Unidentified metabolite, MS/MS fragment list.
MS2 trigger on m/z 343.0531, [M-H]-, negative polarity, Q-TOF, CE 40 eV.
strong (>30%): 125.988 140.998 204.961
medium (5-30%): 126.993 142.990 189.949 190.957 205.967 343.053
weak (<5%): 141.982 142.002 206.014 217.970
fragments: 190.957 C6H4ClO3S-; 189.949 C6H3ClO3S-
formula: C14H17ClN2O4S
rdbe: 7
smiles: CN(C)C(CNS(=O)(=O)c1ccc(Cl)c(O)c1)c1ccco1
